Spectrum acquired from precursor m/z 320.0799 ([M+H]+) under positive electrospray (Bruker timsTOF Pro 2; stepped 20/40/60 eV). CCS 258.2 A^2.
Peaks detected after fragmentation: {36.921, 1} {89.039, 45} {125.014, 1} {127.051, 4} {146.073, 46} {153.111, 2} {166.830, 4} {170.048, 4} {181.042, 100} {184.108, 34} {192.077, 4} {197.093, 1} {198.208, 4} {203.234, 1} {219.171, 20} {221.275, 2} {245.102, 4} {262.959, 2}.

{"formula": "C15H14ClN3O3", "groups": "amide, benzene ring, aryl chloride", "name": "N-(8-chloro-2,3,4,5-tetrahydro-1-benzoxepin-5-yl)-6-oxo-1,6-dihydropyridazine-3-carboxamide", "smiles": "n1[nH]c(=O)ccc1C(=O)NC1CCCOc2cc(Cl)ccc21"}
